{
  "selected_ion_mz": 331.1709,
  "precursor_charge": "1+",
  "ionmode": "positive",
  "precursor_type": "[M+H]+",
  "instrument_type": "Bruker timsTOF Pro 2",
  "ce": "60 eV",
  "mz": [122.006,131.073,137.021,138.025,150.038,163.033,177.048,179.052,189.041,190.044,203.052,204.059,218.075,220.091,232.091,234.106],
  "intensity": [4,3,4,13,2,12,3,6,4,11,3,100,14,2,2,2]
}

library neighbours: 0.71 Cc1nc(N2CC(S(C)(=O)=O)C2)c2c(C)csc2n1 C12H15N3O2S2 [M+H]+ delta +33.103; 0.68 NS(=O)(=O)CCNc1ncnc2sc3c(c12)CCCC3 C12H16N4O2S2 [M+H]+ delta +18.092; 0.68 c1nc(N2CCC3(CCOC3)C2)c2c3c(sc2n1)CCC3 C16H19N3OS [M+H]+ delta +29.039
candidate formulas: C17H28Cl2N2 (+2.0 ppm), C16H22N6S (+2.9 ppm), C12H28ClFN4OS (-6.1 ppm), C13H26N6S2 (-7.3 ppm); 44 CHNOPSFCl formulas within 10 ppm
formula: C16H22N6S
fragments: 218.075 C11H12N3S+, 204.059 C10H10N3S+, 190.044 C9H8N3S+, 179.052 C8H9N3S+, 163.033 C8H7N2S+
name: 2-methyl-5-(2-methylpropyl)-N-[1-(1H-1,2,4-triazol-1-yl)propan-2-yl]thieno[2,3-d]pyrimidin-4-amine
smiles: Cc1nc(NC(C)Cn2cncn2)c2c(CC(C)C)csc2n1
